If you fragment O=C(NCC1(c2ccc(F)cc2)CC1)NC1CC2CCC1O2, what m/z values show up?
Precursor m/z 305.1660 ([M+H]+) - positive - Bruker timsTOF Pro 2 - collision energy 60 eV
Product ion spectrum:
#peak_mz;I(rel)
67.0542;10
70.0650;9
72.0445;8
77.0386;64
79.0543;100
80.0497;5
81.0572;11
83.0291;5
96.0811;29
97.0651;23
101.0392;30
109.0453;90
114.0920;20
121.0452;40
134.0530;10
137.0631;11
Ion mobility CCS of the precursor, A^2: 165.8
